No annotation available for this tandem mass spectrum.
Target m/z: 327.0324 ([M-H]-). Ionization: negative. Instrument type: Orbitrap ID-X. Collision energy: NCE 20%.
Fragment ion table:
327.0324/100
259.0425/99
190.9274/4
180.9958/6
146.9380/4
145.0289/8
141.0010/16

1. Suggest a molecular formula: C17H12O5S
2. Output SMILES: O=C(CS(=O)(=O)c1ccccc1)c1cc2ccccc2oc1=O
